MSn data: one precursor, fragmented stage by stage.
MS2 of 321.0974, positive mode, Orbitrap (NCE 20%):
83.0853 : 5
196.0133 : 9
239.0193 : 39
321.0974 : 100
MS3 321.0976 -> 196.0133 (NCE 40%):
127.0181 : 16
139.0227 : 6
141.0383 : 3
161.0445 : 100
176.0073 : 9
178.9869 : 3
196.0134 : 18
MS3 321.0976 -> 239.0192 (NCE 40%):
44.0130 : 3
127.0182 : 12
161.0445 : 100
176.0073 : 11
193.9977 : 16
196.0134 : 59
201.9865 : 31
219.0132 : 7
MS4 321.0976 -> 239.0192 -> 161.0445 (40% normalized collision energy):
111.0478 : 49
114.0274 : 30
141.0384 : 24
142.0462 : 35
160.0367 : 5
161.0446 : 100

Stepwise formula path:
C14H17ClF3N2O+ -(C7H11NO)-> C7H6ClF3N+
C14H17ClF3N2O+ -(C6H10)-> C8H7ClF3N2O+ -(CHClNO)-> C7H6F3N+
Adduct: [M+H]+
Formula: C14H16ClF3N2O
Smiles: O=C(Nc1ccc(Cl)c(C(F)(F)F)c1)NC1CCCCC1
